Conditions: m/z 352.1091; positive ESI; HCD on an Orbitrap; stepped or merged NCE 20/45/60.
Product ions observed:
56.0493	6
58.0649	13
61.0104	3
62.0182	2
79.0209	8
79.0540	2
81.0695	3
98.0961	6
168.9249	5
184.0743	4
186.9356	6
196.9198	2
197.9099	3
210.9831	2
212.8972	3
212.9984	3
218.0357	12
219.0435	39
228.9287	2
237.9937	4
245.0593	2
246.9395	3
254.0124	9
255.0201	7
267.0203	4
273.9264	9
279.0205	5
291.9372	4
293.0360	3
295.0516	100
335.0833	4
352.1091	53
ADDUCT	[M+H]+
NEUTRAL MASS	351.1018
PRECURSOR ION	C16H20Cl2N5+
FRAGMENTS	295.0516 C13H13Cl2N4+; 254.0124 C10H8Cl2N4+; 219.0435 C10H8ClN4+; 218.0357 C10H7ClN4+; 58.0649 C3H8N+
FORMULA	C16H19Cl2N5
RDBE	9
CLASS	Organoheterocyclic compounds > Diazines > Pyrimidines and pyrimidine derivatives
GROUPS	secondary amine, aniline nitrogen, benzene ring, piperazine, pyrimidine, aryl chloride
SMILES	CC1CN(c2ncc(-c3cccc(Cl)c3Cl)c(N)n2)CC(C)N1
